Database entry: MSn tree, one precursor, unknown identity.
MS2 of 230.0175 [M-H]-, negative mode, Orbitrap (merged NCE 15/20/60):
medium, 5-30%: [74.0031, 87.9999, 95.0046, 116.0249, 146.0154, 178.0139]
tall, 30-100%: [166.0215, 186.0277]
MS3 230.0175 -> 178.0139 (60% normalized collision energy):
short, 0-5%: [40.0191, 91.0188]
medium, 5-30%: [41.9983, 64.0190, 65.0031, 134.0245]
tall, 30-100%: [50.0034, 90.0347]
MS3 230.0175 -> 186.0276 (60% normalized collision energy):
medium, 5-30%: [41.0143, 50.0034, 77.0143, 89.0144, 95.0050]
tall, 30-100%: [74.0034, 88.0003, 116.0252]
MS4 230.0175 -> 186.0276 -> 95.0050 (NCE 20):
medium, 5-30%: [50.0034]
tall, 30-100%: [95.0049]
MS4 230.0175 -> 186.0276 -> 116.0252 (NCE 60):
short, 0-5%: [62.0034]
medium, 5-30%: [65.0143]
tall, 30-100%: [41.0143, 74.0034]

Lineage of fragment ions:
C8H3F3N3O2- -(CO2)-> C7H3F3N3- -(CHF3)-> C6H2N3-
{"formula": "C8H4F3N3O2", "smiles": "O=C(O)c1nnc2c(C(F)(F)F)cccn12"}
